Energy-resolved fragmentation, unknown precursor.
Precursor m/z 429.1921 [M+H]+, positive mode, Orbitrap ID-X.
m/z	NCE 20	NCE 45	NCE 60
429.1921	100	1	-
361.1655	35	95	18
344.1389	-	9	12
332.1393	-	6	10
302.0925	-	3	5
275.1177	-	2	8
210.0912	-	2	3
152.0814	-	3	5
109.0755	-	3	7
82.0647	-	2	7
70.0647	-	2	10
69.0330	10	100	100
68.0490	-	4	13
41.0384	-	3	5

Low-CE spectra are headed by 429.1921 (C25H25N4O3+); high-CE spectra are headed by 69.0330 (C4H5O+).
What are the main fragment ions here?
361.1655 C21H21N4O2+, 344.1389 C21H18N3O2+, 332.1393 C20H18N3O2+, 69.0330 C4H5O+, 68.0490 C4H6N+
What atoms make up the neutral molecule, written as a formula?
C25H24N4O3
Assigned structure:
O=C(C1CC1)N1CCC(Cc2n[nH]c(=O)n2-c2ccc(-c3ccc4occc4c3)cc2)C1
